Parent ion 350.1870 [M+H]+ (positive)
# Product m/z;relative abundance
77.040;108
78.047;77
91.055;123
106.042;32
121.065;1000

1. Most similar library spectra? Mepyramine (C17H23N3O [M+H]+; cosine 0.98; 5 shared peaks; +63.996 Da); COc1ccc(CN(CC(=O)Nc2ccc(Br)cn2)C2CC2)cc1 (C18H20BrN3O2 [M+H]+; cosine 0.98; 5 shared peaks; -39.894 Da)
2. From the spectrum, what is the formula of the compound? C21H23N3O2
3. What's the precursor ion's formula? C21H24N3O2+
4. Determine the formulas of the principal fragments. 121.065 C8H9O+; 91.055 C7H7+; 78.047 C6H6+; 77.040 C6H5+
5. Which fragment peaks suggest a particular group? 121.065 = methoxybenzyl; 91.055 = benzyl/tropylium; 77.040 = phenyl
6. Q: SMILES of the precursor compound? C=CCN(Cc1ccc(OC)cc1)Cc1cc(=O)n2cc(C)ccc2n1
7. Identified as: 2-({[(4-methoxyphenyl)methyl](prop-2-en-1-yl)amino}methyl)-7-methyl-4H-pyrido[1,2-a]pyrimidin-4-one
8. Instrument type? Bruker timsTOF Pro 2
9. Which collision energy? 60 eV
10. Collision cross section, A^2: 185.8
